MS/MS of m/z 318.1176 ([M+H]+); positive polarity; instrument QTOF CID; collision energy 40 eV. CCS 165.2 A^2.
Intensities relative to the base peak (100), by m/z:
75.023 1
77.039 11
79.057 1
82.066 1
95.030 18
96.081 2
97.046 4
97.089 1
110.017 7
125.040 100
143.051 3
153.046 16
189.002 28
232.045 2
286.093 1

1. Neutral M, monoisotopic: 317.1097
2. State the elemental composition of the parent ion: C14H21FNO4S+
3. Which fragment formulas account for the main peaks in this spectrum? 189.002 C7H6FO3S+; 125.040 C7H6FO+; 95.030 C6H4F+
4. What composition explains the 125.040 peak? C7H6FO+
5. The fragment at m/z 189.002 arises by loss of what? C7H15NO
6. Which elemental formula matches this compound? C14H20FNO4S
7. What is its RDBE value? 5
8. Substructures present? methoxy, sulfonamide, benzene ring, aryl fluoride
9. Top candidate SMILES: COc1cc(S(=O)(=O)N2CCCC(OC)CC2)ccc1F
